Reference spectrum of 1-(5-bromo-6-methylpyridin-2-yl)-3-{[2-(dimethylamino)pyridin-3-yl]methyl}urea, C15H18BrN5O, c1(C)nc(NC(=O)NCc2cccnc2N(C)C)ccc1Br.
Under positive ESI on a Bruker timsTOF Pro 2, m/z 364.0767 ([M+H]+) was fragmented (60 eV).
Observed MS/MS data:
ions <- data.frame(m_z = c(92.050, 135.092, 142.949, 169.961, 212.966),
  abundance = c(100, 90, 30, 55, 21))
